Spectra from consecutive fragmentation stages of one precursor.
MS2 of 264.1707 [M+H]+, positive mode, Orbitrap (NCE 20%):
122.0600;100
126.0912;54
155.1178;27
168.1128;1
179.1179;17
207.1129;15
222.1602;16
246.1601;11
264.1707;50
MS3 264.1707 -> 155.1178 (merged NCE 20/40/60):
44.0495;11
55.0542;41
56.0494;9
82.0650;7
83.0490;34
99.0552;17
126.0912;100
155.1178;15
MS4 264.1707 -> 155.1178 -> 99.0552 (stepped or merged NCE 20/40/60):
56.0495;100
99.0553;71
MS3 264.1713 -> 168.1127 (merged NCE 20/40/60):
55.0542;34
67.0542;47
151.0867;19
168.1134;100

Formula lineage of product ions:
C14H22N3O2+ -(C6H7NO)-> C8H15N2O+ -(C4H8)-> C4H7N2O+
C14H22N3O2+ -(C6H8O)-> C8H14N3O+
{"formula": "C14H21N3O2", "smiles": "CC1(C)CC(=O)NCCN1Cc1ncc(C2CC2)o1"}
